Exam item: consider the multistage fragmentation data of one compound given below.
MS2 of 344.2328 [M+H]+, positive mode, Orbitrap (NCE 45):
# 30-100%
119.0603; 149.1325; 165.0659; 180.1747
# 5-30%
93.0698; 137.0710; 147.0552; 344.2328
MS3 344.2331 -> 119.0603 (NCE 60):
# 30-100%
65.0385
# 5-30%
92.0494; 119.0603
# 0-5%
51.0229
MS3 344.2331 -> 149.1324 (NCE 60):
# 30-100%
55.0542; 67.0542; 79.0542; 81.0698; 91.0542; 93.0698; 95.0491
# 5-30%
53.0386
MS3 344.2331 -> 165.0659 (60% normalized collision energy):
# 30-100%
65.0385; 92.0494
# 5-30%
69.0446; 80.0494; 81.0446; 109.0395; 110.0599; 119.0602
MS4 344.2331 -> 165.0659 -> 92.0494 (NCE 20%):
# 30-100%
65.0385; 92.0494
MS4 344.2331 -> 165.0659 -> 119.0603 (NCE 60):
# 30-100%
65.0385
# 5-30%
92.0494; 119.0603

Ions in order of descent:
C20H30N3O2+ -(C13H23NO2)-> C7H7N2+
C20H30N3O2+ -(C9H13N3O2)-> C11H17+
C20H30N3O2+ -(C12H21N)-> C8H9N2O2+ -(C2H3NO2)-> C6H6N+
C20H30N3O2+ -(C12H21N)-> C8H9N2O2+ -(CH2O2)-> C7H7N2+
Formula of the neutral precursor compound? C20H29N3O2. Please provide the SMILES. n1cc(C(=O)N(C)CC23CC4CC(CC(C4)C2)C3)c(C2CCOC2)[nH]1.
